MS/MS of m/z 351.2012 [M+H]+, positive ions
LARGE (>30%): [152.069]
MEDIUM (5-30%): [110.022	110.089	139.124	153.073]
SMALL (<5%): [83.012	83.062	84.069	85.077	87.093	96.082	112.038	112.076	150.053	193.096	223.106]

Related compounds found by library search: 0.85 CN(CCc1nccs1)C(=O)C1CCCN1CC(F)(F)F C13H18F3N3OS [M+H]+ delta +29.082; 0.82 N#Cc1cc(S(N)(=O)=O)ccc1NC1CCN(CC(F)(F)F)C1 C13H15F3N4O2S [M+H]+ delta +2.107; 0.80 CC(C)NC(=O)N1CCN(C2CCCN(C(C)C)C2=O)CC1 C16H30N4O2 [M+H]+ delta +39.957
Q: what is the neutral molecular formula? C15H25F3N4O2
Write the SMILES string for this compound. CC(C)NC(=O)N1CCN(C2CCCN(CC(F)(F)F)C2=O)CC1
Identified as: 4-[2-oxo-1-(2,2,2-trifluoroethyl)piperidin-3-yl]-N-(propan-2-yl)piperazine-1-carboxamide
Instrument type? Bruker timsTOF Pro 2
Collision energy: 60 eV
Collision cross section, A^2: 182.7
